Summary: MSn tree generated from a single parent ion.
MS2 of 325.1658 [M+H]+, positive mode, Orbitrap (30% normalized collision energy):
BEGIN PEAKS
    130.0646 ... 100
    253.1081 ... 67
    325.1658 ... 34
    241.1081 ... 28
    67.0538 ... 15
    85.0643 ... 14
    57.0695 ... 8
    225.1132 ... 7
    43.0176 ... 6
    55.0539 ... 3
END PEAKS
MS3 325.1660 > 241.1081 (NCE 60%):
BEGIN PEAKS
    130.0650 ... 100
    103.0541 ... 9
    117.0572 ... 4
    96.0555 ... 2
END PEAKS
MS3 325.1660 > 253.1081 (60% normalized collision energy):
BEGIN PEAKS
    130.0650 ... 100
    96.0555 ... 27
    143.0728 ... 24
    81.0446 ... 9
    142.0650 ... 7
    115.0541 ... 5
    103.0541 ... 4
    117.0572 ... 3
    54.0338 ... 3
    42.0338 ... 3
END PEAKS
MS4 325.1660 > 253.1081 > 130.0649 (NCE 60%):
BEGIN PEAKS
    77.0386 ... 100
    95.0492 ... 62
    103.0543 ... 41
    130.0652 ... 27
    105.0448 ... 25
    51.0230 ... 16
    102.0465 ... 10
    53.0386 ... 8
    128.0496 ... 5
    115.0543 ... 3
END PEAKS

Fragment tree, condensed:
C18H21N4O2+ -(C5H8O)-> C13H13N4O+
C18H21N4O2+ -(C4H8O)-> C14H13N4O+ -(C5H5N3O)-> C9H8N+
Neutral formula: C18H20N4O2. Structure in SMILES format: O=C(Cn1ccc2ccccc21)Nc1cnn(C2CCOCC2)c1.
